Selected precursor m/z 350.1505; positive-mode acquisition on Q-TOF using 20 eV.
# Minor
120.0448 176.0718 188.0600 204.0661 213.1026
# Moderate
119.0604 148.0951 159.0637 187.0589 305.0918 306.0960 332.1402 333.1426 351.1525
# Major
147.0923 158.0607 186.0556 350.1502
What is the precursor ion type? [M+H]+
Based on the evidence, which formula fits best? C20H19N3O3
In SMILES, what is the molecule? CCNC(=O)c1cccc(NC(=O)c2ccc3cc(OC)ccc3n2)c1
